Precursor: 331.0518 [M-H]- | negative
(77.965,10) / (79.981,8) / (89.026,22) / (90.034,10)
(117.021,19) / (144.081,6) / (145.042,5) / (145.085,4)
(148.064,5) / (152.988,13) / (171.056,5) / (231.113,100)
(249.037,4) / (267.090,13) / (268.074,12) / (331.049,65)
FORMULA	C13H17ClN2O4S
PRECURSOR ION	C13H16ClN2O4S-
FRAGMENTS	79.981 H2NO2S-; 77.965 NO2S-
RDBE	6
SMILES	c1(C(=O)N(C)CC2CCCO2)ccc(S(N)(=O)=O)cc1Cl
NAME	2-chloro-N-methyl-N-[(oxolan-2-yl)methyl]-4-sulfamoylbenzamide
INSTRUMENT	Bruker timsTOF Pro 2
COLLISION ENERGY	40 eV
CCS	188.8
